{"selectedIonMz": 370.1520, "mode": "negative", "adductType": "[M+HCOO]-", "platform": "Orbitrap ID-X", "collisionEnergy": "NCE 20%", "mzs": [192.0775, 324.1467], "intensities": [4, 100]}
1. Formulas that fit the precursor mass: C17H19N5O2 (-0.2 ppm), C14H23ClF3N3 (+1.7 ppm), C12H19F4N5O (+3.8 ppm), C16H23NO6 (+3.9 ppm); 15 CHNOPSFCl formulas within 5 ppm
2. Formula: C17H19N5O2
3. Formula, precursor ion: C18H20N5O4-
4. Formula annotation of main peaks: 324.1467 C17H18N5O2-, 192.0775 C9H10N3O2-
5. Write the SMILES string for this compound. O=C(Cc1ccc2cn[nH]c2c1)Nc1cc(C2CCOCC2)[nH]n1
